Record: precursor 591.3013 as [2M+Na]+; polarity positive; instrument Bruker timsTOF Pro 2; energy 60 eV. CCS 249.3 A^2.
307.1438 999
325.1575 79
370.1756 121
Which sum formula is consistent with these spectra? C14H24N2O2S. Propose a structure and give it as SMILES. CC1(C)C(NC(=O)N2CCSCC2)C2CCCOC21. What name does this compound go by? N-{8,8-dimethyl-2-oxabicyclo[4.2.0]octan-7-yl}thiomorpholine-4-carboxamide.
